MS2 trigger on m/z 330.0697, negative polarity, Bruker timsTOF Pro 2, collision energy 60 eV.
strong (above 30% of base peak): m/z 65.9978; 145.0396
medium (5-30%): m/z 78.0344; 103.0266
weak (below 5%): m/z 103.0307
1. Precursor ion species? [M-H]-
2. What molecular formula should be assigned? C16H11F2N3O3
3. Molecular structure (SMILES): COc1c(F)cc(NC(=O)c2cc(-c3ccncc3)on2)cc1F
